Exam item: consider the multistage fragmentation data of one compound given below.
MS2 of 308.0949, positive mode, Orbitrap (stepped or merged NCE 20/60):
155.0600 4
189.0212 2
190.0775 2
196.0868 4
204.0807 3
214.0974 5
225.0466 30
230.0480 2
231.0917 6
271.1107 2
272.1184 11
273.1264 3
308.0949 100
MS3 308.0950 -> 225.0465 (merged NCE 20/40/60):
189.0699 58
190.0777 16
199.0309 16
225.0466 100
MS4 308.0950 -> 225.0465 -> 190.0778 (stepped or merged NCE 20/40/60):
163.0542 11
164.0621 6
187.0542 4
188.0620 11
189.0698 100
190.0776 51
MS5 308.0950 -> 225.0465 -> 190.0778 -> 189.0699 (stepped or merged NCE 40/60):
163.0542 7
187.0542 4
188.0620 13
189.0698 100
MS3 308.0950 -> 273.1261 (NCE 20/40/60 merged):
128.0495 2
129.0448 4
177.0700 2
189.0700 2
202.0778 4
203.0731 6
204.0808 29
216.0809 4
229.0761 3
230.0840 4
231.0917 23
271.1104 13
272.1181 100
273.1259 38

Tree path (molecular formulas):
C18H15ClN3+ -(C3H5N3)-> C15H10Cl+ -(Cl)-> C15H10+ -(H)-> C15H9+
C18H15ClN3+ -(Cl)-> C18H15N3+
By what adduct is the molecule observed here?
[M+H]+
Based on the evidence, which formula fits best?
C18H14ClN3
Write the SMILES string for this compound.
Cc1nnc2n1-c1ccccc1C(c1ccc(Cl)cc1)=CC2
